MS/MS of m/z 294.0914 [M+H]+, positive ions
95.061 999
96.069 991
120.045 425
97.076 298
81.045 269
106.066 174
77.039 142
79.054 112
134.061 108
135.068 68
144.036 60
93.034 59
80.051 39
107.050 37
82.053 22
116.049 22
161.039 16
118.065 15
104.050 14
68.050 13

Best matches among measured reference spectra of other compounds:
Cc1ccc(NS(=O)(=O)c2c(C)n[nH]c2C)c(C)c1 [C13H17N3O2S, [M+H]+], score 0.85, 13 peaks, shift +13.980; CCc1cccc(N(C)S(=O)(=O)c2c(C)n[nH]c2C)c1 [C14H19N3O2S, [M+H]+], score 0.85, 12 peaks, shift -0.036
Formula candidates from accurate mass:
C8H18F2NO6P (+0.5 ppm), C13H13ClFN5 (-0.8 ppm), C13H15N3O3S (+2.4 ppm), C13H18ClF2NS (+8.4 ppm); 42 CHNOPSFCl formulas within 10 ppm
What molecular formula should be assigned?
C13H15N3O3S
Total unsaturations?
8
Compound:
4-[(1,3-dimethyl-1H-pyrazol-4-yl)sulfonyl]-3,4-dihydro-2H-1,4-benzoxazine
Resolved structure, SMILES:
c1(S(=O)(=O)N2CCOc3ccccc32)cn(C)nc1C
MS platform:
Bruker timsTOF Pro 2
Which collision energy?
60 eV
Collision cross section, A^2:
162.4
